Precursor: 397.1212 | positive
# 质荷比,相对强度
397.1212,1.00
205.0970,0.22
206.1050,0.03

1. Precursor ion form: [M+H]+
2. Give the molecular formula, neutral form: C21H20N2O4S
3. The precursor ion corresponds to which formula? C21H21N2O4S+
4. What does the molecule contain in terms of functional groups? lactam; methoxy; aniline nitrogen; sulfonamide; benzene ring
5. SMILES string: COc1cc(NS(=O)(=O)c2ccc3ccccc3c2)ccc1N1CCCC1=O
6. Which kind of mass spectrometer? Orbitrap ID-X
7. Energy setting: NCE 20%
